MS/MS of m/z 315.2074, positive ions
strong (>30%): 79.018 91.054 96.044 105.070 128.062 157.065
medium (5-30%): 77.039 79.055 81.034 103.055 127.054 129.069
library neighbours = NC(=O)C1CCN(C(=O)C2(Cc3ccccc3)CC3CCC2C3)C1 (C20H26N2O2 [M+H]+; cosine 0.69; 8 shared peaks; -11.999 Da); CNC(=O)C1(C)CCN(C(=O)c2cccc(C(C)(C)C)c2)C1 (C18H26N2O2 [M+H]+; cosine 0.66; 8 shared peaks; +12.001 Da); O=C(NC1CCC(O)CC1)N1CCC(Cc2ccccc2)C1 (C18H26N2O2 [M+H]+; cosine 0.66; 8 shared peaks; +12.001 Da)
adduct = [M+H]+
candidate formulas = C10H28FN6O2P (+1.9 ppm), C19H26N2O2 (+2.2 ppm), C18H31ClO2 (-3.6 ppm); 18 CHNOPSFCl formulas within 10 ppm
formula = C19H26N2O2
name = 5-[(dimethylamino)methyl]-N-(2-phenylpentan-2-yl)furan-2-carboxamide
smiles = CN(C)Cc1ccc(C(=O)NC(C)(CCC)c2ccccc2)o1
instrument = Bruker timsTOF Pro 2
collision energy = 60 eV
ccs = 184.1
